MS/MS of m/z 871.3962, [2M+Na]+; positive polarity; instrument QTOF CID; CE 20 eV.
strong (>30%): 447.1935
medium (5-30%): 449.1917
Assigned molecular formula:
C21H32N2O5S
Best-matching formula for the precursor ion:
C42H64N4NaO10S2+
